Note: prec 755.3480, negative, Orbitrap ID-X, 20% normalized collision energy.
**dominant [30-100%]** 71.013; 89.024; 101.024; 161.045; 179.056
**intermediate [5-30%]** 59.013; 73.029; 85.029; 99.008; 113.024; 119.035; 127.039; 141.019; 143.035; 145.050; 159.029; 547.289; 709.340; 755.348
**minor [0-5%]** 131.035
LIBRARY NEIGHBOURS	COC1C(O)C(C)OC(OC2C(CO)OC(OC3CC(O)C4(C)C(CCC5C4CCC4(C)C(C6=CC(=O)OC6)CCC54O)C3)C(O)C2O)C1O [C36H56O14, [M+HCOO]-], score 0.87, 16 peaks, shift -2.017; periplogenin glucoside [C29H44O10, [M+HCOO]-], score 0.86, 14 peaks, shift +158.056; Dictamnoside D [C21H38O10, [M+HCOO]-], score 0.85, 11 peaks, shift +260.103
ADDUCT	[M+HCOO]-
NEUTRAL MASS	710.3514
FORMULA	C36H54O14
PRECURSOR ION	C37H55O16-
RDBE	10
CLASS	Lipids and lipid-like molecules > Steroids and steroid derivatives > Steroid lactones
NAME	Boivinide A
SMILES	COC1C(O)C(OC2CCC3(C=O)C(CCC4C3CCC3(C)C(C5=CC(=O)OC5)CCC43O)C2)OC(C)C1OC1OC(CO)C(O)C(O)C1O
MAIN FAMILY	Apocynaceae
